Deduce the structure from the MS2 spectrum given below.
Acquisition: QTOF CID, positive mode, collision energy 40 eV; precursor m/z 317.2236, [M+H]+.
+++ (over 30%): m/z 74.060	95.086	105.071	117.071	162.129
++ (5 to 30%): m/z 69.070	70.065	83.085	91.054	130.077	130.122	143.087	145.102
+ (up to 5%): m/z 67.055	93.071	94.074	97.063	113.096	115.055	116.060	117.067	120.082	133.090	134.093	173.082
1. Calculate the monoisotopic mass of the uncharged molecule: 316.2151
2. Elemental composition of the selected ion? C19H29N2O2+
3. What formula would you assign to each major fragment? 162.129 C11H16N+; 145.102 C11H13+; 117.071 C9H9+; 105.071 C8H9+; 95.086 C7H11+; 83.085 C6H11+; 74.060 C3H8NO+; 69.070 C5H9+
4. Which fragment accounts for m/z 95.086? C7H11+
5. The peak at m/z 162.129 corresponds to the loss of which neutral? C8H13NO2
6. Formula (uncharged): C19H28N2O2
7. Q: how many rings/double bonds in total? 7
8. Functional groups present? urea, benzene ring
9. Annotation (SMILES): C1C(NC(=O)NCC2(c3ccccc3C)CC2)CCOC1(C)C
